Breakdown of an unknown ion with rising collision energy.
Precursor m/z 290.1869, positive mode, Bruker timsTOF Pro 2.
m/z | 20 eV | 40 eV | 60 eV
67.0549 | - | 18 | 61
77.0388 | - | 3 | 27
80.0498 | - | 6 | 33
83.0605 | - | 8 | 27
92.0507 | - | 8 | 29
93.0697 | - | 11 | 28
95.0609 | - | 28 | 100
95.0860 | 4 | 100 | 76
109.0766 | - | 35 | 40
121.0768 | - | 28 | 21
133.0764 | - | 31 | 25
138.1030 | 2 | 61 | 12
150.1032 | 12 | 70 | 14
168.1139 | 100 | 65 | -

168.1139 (C8H14N3O+) rules the low-energy spectrum, and 95.0609 (C5H7N2+) rules the high-energy one.
ADDUCT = [M+H]+
FORMULA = C16H23N3O2
NAME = 2-(cyclohex-1-en-1-yl)-N-[(2R,3S)-2-(1-methyl-1H-pyrazol-4-yl)oxolan-3-yl]acetamide
SMILES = Cn1cc(C2OCCC2NC(=O)CC2=CCCCC2)cn1
